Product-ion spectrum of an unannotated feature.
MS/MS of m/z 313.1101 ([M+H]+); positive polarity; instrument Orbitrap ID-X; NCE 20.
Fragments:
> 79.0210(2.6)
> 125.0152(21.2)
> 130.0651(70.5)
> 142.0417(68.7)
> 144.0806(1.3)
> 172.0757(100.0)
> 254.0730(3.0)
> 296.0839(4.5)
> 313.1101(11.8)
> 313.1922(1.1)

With [M+H]+ as the ion type, we get M = 313.1101 - 1.0073 = 312.1028.
Elemental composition C18H17ClN2O (-0.4 ppm, RDBE 11), picked from 24 formulas within 5 ppm.
Annotated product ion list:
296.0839 C18H15ClNO+, loss of ammonia (H3N)
172.0757 C11H10NO+, loss of C7H8ClN
142.0417 C7H9ClN+, loss of C11H9NO
130.0651 C9H8N+, loss of C9H10ClNO
125.0152 C7H6Cl+, loss of C11H12N2O; chlorobenzyl
Substructure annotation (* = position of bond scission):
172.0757 *C(=O)CCc1ccc2cc[nH]c2c1
142.0417 *NCc1cccc(Cl)c1
130.0651 *Cc1ccc2cc[nH]c2c1
125.0152 *Cc1cccc(Cl)c1
Identified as N-[(3-CHLOROPHENYL)METHYL]-3-(1H-INDOL-6-YL)PROPANAMIDE (C18H17ClN2O); SMILES: O=C(CCc1ccc2cc[nH]c2c1)NCc1cccc(Cl)c1
